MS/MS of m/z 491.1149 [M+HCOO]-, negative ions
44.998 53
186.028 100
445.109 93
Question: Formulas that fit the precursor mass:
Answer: C22H15F5N4O (+0.2 ppm), C14H28ClN4O6PS (+2.5 ppm), C28H19N2O2P (-3.8 ppm), C21H20ClF5N2O (-3.9 ppm), C14H29Cl2N6O2PS (-4.6 ppm); 159 CHNOPSFCl formulas within 5 ppm
Question: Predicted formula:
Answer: C22H15F5N4O
Question: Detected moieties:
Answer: amide, benzene ring, pyridine, imidazole, trifluoromethyl, aryl fluoride
Question: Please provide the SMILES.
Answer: c1cc(C(=O)NCc2ccc(F)cc2F)ccc1Cn1c(C(F)(F)F)nc2cccnc21
Question: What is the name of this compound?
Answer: N-[(2,4-DIFLUOROPHENYL)METHYL]-4-{[2-(TRIFLUOROMETHYL)-3H-IMIDAZO[4,5-B]PYRIDIN-3-YL]METHYL}BENZAMIDE
Question: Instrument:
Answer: Orbitrap ID-X
Question: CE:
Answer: 15% (normalized)
